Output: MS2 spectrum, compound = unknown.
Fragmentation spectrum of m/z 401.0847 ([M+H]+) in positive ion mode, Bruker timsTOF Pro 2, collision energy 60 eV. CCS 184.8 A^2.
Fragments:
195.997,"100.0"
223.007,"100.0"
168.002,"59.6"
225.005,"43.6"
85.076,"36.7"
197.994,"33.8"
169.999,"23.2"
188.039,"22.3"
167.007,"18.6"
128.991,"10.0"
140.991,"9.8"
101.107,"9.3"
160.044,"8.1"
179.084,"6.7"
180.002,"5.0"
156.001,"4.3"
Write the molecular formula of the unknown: C16H18ClFN4O3S. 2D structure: CC1CN(C(=O)c2c[nH]nc2-c2ccc(F)c(Cl)c2)CCN1S(C)(=O)=O.
